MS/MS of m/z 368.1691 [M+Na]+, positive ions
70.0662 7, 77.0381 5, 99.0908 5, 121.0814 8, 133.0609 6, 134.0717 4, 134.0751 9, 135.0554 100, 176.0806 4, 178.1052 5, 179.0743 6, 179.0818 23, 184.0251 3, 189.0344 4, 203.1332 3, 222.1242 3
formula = C17H23N5O3
smiles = CC1Cc2c(C(=O)N3CCN(Cc4ccon4)CC3)n[nH]c2C(C)O1
instrument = Bruker timsTOF Pro 2
collision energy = 60 eV
ccs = 184.2
